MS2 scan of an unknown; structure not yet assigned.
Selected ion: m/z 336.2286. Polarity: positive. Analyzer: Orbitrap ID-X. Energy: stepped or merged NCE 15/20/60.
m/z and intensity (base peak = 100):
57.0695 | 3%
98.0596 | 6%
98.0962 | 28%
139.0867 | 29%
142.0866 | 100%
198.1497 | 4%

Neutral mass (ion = [M+H]+): 336.2286 - 1.0073 = 335.2213 Da.
My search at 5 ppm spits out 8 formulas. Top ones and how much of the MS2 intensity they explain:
C11H29N9OS -0.8 ppm, 100%
C18H29N3O3 +1.3 ppm, 100%
C12H30N7O2P +4.4 ppm, 100%
Equal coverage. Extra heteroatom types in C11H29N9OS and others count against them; C18H29N3O3 stands (+1.3 ppm, RDBE 6).
So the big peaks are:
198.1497 C11H20NO2+, loss of C7H10N2O
142.0866 C7H12NO2+, loss of C11H18N2O
139.0867 C7H11N2O+, loss of C11H19NO2
98.0962 C6H12N+, loss of C12H18N2O3
98.0596 C5H8NO+, loss of C13H22N2O2
Answer: tert-butyl 4-{[(2,5,6-trimethylpyrimidin-4-yl)oxy]methyl}piperidine-1-carboxylate; C18H29N3O3; Cc1nc(C)c(C)c(OCC2CCN(C(=O)OC(C)(C)C)CC2)n1
